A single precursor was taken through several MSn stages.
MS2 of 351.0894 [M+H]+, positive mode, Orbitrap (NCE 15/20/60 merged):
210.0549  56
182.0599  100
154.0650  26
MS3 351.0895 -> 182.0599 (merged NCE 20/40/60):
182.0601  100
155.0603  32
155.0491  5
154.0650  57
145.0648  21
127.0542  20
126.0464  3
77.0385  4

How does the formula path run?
C20H16ClN2O2+ -(C8H8ClNO)-> C12H8NO+
formula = C20H15ClN2O2
smiles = Cc1cc(Cl)ccc1NC(=O)CN1C(=O)c2cccc3cccc1c23
